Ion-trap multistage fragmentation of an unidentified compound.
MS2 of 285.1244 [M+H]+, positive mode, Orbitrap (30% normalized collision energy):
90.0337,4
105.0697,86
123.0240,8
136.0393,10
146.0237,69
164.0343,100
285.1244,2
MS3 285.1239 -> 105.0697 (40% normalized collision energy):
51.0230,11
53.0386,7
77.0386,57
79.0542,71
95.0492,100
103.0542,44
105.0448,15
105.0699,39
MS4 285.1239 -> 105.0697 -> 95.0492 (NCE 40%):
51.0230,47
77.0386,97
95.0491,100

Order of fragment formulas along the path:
C16H17N2O3+ -(C8H8N2O3)-> C8H9+
1. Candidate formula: C16H16N2O3
2. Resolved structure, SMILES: O=C(NO)c1cccc(C(=O)NCCc2ccccc2)c1
